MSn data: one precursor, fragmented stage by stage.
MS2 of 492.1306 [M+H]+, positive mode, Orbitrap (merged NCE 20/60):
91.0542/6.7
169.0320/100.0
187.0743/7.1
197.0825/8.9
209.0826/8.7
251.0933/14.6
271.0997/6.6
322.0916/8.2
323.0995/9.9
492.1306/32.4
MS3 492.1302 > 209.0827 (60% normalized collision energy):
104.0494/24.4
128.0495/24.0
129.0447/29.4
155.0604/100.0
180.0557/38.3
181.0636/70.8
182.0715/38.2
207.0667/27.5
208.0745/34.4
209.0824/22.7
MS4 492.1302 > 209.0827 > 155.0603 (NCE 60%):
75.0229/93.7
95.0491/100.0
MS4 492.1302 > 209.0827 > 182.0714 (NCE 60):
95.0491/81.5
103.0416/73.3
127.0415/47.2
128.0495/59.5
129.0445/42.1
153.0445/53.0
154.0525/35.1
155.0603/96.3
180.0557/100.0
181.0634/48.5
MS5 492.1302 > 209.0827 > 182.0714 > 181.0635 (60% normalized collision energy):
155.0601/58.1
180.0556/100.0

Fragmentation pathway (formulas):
C22H21F3N5O3S+ -(C10H12F3NO3S)-> C12H9N4+ -(C2H2N2)-> C10H7N2+
C22H21F3N5O3S+ -(C10H12F3NO3S)-> C12H9N4+ -(CHN)-> C11H8N3+ -(H)-> C11H7N3+
{"formula": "C22H20F3N5O3S", "smiles": "CS(=O)(=O)c1cccc(CNc2nc(Nc3ccc4c(c3)CCC(=O)N4)ncc2C(F)(F)F)c1"}
